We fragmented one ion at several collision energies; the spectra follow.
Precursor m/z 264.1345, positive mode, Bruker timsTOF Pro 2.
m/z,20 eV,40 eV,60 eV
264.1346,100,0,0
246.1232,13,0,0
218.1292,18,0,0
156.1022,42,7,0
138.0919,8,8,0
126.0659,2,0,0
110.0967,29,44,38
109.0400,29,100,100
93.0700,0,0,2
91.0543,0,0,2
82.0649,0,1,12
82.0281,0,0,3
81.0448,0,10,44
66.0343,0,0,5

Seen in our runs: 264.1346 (C13H18N3O3+) tops the low-energy scan, 109.0400 (C5H5N2O+) tops the high-energy scan.
Question: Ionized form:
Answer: [M+H]+
Question: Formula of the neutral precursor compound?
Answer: C13H17N3O3
Question: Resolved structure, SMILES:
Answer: c1[nH]c(C)nc1C(=O)N1CCC2(C(=O)O)CCCC12
